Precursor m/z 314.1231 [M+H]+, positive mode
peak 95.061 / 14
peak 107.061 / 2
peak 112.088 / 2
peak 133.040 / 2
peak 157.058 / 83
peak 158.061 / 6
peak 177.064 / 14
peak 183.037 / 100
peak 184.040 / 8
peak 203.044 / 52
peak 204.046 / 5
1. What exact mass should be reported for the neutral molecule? 313.1150
2. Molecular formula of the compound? C13H14F3N5O
3. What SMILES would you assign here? Cc1cc(NC(=O)NCCc2cn[nH]c2)cnc1C(F)(F)F
4. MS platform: Bruker timsTOF Pro 2
5. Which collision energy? 40 eV
6. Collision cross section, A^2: 167.1
